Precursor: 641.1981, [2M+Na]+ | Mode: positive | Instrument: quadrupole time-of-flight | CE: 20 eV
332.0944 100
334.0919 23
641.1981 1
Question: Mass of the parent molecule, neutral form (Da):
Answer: 309.1044
Question: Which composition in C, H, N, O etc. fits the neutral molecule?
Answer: C15H17ClFN3O
Question: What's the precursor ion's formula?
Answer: C30H34Cl2F2N6NaO2+
